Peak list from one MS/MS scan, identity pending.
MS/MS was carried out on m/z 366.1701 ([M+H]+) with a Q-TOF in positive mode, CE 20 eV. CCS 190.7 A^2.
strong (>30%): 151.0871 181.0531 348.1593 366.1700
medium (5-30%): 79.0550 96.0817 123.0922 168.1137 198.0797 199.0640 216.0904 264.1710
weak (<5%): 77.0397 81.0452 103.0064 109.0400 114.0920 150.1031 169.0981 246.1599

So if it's [M+H]+, the molecule itself is 366.1701 - 1.0073 = 365.1628 Da.
Mass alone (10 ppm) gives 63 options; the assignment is C17H24ClN5O2, error +2.7 ppm, RDBE 8.
Given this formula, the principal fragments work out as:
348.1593 C17H23ClN5O+, loss of water (H2O)
216.0904 C9H15ClN3O+, loss of C8H10N2O
199.0640 C9H12ClN2O+, loss of C8H13N3O
198.0797 C9H13ClN3+, loss of C8H12N2O2
181.0531 C9H10ClN2+, loss of C8H15N3O2
168.1137 C8H14N3O+, loss of C9H11ClN2O
151.0871 C8H11N2O+, loss of C9H14ClN3O
123.0922 C7H11N2+, loss of C10H14ClN3O2
79.0550 C6H7+, loss of C11H18ClN5O2
The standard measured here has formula C17H24ClN5O2 and structure CC(C)n1ccc(CC(=O)NC2CC(Cn3cc(Cl)cn3)CC2O)n1.
